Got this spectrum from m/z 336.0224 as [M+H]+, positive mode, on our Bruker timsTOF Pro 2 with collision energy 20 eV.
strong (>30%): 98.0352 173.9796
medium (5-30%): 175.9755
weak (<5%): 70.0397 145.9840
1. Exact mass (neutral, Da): 335.0147
2. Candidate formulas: C12H9N5O3S2 (+1.3 ppm), C12H4ClF2N7O (+5.2 ppm), C11H6ClN7O4 (-5.5 ppm), C8H15ClFN3O4S2 (-7.6 ppm), C11H8ClF2N3O5 (+9.2 ppm); 101 CHNOPSFCl formulas within 10 ppm
3. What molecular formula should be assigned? C12H9N5O3S2
4. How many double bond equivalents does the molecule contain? 11
5. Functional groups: thioether, benzene ring
6. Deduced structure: Nc1nnc(SCc2nc(-c3ccc4c(c3)OCO4)no2)s1
